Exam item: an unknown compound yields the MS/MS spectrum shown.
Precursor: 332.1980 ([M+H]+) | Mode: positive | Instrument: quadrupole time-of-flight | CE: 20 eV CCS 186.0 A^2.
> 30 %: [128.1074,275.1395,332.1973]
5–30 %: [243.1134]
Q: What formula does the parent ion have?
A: C18H26N3O3+
Q: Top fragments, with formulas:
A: 275.1395 C15H19N2O3+; 243.1134 C14H15N2O2+; 128.1074 C7H14NO+
Q: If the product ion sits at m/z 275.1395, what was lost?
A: C3H7N
Q: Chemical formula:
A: C18H25N3O3
Q: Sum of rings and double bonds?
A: 8
Q: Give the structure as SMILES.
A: COC1CCN(CC(=O)Nc2ccccc2C(=O)NC2CC2)CC1
